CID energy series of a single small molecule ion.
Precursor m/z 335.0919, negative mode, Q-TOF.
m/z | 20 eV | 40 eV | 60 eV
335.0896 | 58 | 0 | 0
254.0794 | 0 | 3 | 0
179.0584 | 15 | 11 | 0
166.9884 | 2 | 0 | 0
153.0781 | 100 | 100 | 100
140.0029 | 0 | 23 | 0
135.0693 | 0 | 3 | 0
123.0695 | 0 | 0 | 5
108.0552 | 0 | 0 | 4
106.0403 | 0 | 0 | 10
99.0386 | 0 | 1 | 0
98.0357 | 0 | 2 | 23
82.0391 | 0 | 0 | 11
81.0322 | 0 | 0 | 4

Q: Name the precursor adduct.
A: [M-H]-
Q: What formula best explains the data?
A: C15H17ClN4O3
Q: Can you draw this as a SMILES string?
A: c1(C2OCCC2NC(=O)Cc2c(Cl)cccc2OC)ncn[nH]1
Q: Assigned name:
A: 2-(2-chloro-6-methoxyphenyl)-N-[(2R,3S)-2-(1H-1,2,4-triazol-5-yl)oxolan-3-yl]acetamide
